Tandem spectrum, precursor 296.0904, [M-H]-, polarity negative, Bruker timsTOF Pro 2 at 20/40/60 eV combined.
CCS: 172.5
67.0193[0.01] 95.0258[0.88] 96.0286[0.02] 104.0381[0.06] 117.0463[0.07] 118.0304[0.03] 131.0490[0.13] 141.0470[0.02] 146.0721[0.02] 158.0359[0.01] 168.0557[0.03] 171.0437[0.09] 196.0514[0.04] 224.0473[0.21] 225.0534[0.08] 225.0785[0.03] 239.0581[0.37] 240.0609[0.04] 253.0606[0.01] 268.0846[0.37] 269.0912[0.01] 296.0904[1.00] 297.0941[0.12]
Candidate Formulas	C13H11N7O2 (+0.9 ppm), C10H15ClF3N5 (+2.9 ppm), C11H21FNO3PS (+4.4 ppm), C9H17ClFN5O3 (-9.2 ppm); 39 CHNOPSFCl formulas within 10 ppm
Formula	C13H11N7O2
Groups	amide; benzene ring
Smiles	Cn1nnnc1-c1cccc(NC(=O)c2ccc(=O)[nH]n2)c1
